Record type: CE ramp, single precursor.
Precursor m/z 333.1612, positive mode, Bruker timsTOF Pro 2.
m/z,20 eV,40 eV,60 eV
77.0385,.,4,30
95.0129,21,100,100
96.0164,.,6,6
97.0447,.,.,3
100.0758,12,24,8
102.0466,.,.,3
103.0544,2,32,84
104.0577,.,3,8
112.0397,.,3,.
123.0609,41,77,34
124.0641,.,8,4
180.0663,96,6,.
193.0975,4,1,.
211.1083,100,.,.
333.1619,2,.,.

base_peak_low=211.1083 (C10H15N2O3+); base_peak_high=95.0129 (C5H3O2+)
Precursor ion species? [M+H]+
Which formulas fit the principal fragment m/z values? 211.1083 C10H15N2O3+; 180.0663 C9H10NO3+; 123.0609 C8H8F+; 103.0544 C8H7+; 100.0758 C5H10NO+; 95.0129 C5H3O2+; 77.0385 C6H5+
Molecular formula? C18H21FN2O3
2D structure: CC(c1ccc(F)cc1)N(C)C(=O)CCCNC(=O)c1ccco1
